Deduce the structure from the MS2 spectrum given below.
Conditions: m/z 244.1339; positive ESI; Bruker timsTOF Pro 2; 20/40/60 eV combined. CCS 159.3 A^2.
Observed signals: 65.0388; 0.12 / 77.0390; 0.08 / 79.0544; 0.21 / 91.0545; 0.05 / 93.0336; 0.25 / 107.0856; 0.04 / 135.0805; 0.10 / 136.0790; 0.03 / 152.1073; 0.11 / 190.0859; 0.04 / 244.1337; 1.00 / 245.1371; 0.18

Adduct [M+H-H2O]+ -> M = 244.1339 + 17.0033 = 261.1372 Da
We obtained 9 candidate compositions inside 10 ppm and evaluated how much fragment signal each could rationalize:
C12H20FNO4 -1.7 ppm, 80%
C15H19NO3 +2.7 ppm, 83%
C9H20N5O2P +6.6 ppm, 83%
Fragment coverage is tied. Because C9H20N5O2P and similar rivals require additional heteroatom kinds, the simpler C15H19NO3 is chosen (+2.7 ppm; RDBE 7).
Fragment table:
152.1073 C9H14NO+, loss of C6H4O
135.0805 C9H11O+, loss of C6H7NO
93.0336 C6H5O+, loss of C9H13NO
79.0544 C6H7+, loss of C9H11NO2
65.0388 C5H5+, loss of C10H13NO2
Substructures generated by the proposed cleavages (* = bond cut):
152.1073 *NC(=O)C1C2C3CCC(C3)C12
135.0805 *C(=O)C1C2C3CCC(C3)C12
93.0336 *C(=O)C12CC(*)C1C2
65.0388 *C1CC2(*)CC12
So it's O=C(NC1CC2(C(=O)O)CC12)C1C2C3CCC(C3)C12, which fits C15H19NO3.
